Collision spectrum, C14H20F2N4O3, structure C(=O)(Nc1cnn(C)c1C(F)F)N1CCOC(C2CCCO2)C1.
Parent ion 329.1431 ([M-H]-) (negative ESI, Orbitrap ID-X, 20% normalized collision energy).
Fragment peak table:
major [above 30% of base peak]: 329.1433. moderate [5-30%]: 108.0816	126.0917	138.0921	156.1025. minor [below 5%]: 96.0563	99.0448	146.0526.
